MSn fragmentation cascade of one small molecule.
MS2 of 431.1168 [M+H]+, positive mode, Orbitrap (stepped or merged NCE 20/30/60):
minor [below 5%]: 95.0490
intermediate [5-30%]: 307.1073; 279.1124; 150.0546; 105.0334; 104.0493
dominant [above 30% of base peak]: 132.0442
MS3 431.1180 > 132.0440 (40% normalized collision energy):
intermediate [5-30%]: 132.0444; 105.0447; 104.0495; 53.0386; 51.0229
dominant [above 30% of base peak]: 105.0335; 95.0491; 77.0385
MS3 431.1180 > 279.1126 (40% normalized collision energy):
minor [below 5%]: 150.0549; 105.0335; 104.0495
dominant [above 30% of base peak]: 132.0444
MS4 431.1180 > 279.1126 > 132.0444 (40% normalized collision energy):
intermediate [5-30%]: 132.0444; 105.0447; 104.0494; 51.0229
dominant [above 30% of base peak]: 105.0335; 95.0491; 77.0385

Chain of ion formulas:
C23H19N4O3S+ -(C6H4N2OS)-> C17H15N2O2+
{"formula": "C23H18N4O3S", "smiles": "O=c1n(-c2cc(C)ccc2C)c(=O)c2ccccc2n1Cc1nc(-c2cccs2)no1"}
